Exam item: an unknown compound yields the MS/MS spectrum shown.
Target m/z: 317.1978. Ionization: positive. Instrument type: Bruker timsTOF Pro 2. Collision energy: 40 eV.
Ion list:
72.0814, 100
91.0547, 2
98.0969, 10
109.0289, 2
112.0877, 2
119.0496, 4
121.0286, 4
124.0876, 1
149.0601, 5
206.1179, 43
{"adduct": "[M+H]+", "formula": "C17H24N4O2", "groups": "tertiary amine, benzene ring", "name": "[(2,3-dihydro-1,4-benzodioxin-2-yl)methyl](ethyl)[(4-ethyl-5-methyl-4H-1,2,4-triazol-3-yl)methyl]amine", "smiles": "CCN(Cc1nnc(C)n1CC)CC1COc2ccccc2O1"}
